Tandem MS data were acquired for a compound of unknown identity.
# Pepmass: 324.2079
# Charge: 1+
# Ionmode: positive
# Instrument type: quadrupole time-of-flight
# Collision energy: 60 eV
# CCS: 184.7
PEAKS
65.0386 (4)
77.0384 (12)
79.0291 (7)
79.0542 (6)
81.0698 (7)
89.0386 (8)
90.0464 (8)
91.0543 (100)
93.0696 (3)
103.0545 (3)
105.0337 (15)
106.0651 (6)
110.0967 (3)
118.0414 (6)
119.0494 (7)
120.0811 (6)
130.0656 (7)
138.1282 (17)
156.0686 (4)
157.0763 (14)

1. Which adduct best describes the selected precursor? [M+H]+
2. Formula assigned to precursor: C20H26N3O+
3. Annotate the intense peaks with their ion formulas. 138.1282 C9H16N+, 105.0337 C7H5O+, 91.0543 C7H7+
4. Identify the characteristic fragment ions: 105.0337 = benzoyl; 91.0543 = benzyl/tropylium; 77.0384 = phenyl
5. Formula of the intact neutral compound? C20H25N3O
6. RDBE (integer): 10
7. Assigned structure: O=C(c1ccc(Cn2cccn2)cc1)N1CCCC2CCCCC21
